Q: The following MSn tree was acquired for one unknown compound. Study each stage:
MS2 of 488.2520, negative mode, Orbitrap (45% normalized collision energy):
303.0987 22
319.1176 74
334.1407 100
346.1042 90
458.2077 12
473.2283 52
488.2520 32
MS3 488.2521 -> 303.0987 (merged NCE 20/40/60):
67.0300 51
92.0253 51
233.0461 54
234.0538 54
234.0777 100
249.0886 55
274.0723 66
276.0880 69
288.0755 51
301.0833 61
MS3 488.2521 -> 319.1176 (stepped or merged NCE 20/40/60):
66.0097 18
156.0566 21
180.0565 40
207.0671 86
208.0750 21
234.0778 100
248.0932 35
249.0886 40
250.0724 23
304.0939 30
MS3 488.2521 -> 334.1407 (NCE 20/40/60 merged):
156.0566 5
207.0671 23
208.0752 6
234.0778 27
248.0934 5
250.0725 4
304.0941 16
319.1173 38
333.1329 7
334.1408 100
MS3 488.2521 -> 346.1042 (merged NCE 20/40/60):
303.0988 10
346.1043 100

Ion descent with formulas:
C25H30N9O2- -(C9H19N3O)-> C16H11N6O-
C25H30N9O2- -(C8H14N2O)-> C17H16N7O-
C25H30N9O2- -(C8H18N2)-> C17H12N7O2-
ADDUCT	[M-H]-
FORMULA	C25H31N9O2
SMILES	COc1nn(C)cc1Nc1nccc(-c2c[nH]c3c(NC(=O)C(C)N4CCN(C)CC4)cccc23)n1
NAME	golidocitinib
